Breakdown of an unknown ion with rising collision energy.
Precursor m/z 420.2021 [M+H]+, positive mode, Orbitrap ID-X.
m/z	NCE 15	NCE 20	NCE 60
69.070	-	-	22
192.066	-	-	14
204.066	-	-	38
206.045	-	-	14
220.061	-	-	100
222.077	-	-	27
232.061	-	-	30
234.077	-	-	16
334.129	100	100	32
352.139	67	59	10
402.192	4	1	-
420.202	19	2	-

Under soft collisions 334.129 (C17H20NO6+) leads; under hard collisions 220.061 (C11H10NO4+) leads.
Fragments	352.139 C17H22NO7+, 334.129 C17H20NO6+, 234.077 C12H12NO4+, 232.061 C12H10NO4+, 222.077 C11H12NO4+, 220.061 C11H10NO4+, 206.045 C10H8NO4+, 204.066 C11H10NO3+
Formula	C22H29NO7
Smiles	CCC(C)C(C(=O)O)N1Cc2c(OCC=C(C)C)c(C)c(OC)c(C(=O)O)c2C1=O
